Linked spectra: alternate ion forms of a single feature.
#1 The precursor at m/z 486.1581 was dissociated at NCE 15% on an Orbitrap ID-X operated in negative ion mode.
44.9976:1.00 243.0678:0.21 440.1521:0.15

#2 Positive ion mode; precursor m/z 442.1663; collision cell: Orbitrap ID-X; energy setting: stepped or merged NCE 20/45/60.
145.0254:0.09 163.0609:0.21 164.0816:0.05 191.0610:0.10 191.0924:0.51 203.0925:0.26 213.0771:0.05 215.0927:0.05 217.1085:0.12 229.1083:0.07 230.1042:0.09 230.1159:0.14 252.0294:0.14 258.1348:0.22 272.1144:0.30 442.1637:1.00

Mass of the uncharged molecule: 441.1599 from 486.1581 as [M+HCOO]-; 441.1590 from 442.1663 as [M+H]+.
1. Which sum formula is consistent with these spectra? C25H20FN5O2
2. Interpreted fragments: from the [M+HCOO]- precursor, 440.1521 C25H19FN5O2-
3. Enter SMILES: O=C(NCCn1ncc2c(=O)n(Cc3ccc(F)cc3)cnc21)c1cccc2ccccc12
